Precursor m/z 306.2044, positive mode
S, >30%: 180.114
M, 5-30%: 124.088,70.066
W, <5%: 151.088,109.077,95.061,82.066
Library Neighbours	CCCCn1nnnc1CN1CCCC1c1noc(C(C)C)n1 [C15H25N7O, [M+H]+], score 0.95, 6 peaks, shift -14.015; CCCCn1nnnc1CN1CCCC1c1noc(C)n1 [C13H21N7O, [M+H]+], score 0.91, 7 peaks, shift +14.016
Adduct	[M+H]+
Candidate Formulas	C14H23N7O (+2.3 ppm), C14H31N3S2 (+3.9 ppm), C18H27NO3 (-6.5 ppm), C9H23F4N7 (+6.6 ppm), C13H27N3O5 (+6.7 ppm); 13 CHNOPSFCl formulas within 10 ppm
Formula	C14H23N7O
Precursor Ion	C14H24N7O+
Diagnostic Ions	70.066 = pyrrolinium (proline/pyrrolidine immonium)
Name	1-butyl-5-{[2-(5-ethyl-1,2,4-oxadiazol-3-yl)pyrrolidin-1-yl]methyl}-1H-1,2,3,4-tetrazole
Smiles	CCCCn1nnnc1CN1CCCC1c1noc(CC)n1
Instrument	Bruker timsTOF Pro 2
Collision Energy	40 eV
